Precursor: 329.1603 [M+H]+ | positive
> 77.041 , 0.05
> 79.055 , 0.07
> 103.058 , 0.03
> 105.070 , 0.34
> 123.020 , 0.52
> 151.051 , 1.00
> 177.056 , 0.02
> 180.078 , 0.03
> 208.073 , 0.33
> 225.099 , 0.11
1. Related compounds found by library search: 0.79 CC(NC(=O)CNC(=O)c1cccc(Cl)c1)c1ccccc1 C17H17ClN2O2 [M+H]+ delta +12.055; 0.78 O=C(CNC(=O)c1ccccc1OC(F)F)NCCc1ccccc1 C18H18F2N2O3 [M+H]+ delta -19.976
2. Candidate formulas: C13H25FO8 (-1.0 ppm), C17H20N4O3 (-1.6 ppm), C11H25ClN4O5 (+5.1 ppm); 45 CHNOPSFCl formulas within 10 ppm
3. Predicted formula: C17H20N4O3
4. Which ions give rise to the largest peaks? 151.051 C7H7N2O2+; 123.020 C5H3N2O2+; 105.070 C8H9+
5. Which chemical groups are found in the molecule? amide; benzene ring; pyrazole
6. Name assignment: 2-{N-[(1R)-1-phenylethyl]-1-{5H,6H,7H-pyrazolo[3,2-b][1,3]oxazin-3-yl}formamido}acetamide
7. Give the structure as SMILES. CC(c1ccccc1)N(CC(N)=O)C(=O)c1cnn2c1OCCC2
8. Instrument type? Bruker timsTOF Pro 2
9. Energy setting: 20/40/60 eV combined
10. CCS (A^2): 254.3
